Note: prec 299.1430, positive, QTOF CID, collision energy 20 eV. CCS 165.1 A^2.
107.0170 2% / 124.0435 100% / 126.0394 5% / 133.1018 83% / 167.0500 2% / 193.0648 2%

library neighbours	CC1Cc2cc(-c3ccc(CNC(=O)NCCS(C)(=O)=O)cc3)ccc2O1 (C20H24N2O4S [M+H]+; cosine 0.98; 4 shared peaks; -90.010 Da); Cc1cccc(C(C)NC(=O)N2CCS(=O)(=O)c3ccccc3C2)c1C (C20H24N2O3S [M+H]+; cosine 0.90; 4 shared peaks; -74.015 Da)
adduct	[M+H]+
formula	C14H22N2O3S
rdbe	5
smiles	Cc1cccc(C(C)NC(=O)NCCS(C)(=O)=O)c1C
name	1-[1-(2,3-dimethylphenyl)ethyl]-3-(2-methanesulfonylethyl)urea
